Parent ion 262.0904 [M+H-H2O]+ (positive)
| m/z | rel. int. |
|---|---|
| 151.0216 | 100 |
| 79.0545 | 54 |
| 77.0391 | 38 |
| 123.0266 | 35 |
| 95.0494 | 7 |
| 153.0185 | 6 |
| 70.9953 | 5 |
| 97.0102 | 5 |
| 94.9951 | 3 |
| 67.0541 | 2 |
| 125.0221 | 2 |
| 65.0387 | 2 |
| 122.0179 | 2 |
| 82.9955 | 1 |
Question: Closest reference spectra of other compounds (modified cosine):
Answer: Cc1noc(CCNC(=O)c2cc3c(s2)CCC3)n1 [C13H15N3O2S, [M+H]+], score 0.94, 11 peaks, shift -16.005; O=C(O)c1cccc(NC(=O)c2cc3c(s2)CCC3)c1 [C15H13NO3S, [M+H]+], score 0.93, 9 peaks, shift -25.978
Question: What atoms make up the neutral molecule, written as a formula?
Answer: C14H17NO3S
Question: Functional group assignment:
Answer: carboxylic acid; amide; thiophene
Question: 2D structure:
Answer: O=C(NC1CCCC1C(=O)O)c1cc2c(s1)CCC2
Question: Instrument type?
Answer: Bruker timsTOF Pro 2
Question: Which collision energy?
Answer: 60 eV
Question: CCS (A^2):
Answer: 159.7
